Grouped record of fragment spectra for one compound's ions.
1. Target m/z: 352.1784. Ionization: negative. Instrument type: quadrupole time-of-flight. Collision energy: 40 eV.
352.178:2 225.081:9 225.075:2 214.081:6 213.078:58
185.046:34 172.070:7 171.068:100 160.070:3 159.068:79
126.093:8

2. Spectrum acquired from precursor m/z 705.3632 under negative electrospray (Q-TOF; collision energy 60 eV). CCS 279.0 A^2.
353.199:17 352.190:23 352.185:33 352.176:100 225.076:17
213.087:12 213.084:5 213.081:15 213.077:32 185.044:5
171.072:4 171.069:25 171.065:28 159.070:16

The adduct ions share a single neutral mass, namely 353.1857 from 352.1784 as [M-H]-, 353.1852 from 705.3632 as [2M-H]-.
formula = C19H23N5O2
fragments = from the [2M-H]- precursor, 352.176 C19H22N5O2-; 225.076 C12H9N4O-; 213.077 C11H9N4O-; 171.069 C9H7N4-
smiles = O=C(Nc1cc(-c2ccncc2)n[nH]1)C1CN(C(=O)C2CCCCC2)C1
